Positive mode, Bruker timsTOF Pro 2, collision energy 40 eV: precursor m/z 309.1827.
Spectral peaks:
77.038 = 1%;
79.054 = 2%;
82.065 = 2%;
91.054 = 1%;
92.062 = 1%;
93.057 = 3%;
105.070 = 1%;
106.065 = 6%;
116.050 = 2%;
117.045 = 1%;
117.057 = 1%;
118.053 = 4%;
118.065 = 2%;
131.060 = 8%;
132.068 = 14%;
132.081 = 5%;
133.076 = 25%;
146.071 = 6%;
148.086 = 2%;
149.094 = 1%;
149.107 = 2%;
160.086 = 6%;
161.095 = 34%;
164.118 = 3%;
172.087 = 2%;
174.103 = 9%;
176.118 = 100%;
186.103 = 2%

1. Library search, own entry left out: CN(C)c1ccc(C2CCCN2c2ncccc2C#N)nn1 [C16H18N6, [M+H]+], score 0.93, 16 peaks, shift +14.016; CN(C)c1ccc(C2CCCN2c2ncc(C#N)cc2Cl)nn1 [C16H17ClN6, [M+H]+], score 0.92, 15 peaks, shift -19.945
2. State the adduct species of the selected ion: [M+H]+
3. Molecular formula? C17H20N6
4. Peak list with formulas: 176.118 C10H14N3+; 161.095 C9H11N3+; 133.076 C8H9N2+
5. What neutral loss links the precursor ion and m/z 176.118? C7H7N3
6. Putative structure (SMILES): Cc1ccnc(N2CCCC2c2ccc(N(C)C)nn2)c1C#N
7. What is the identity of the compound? 2-{2-[6-(dimethylamino)pyridazin-3-yl]pyrrolidin-1-yl}-4-methylpyridine-3-carbonitrile
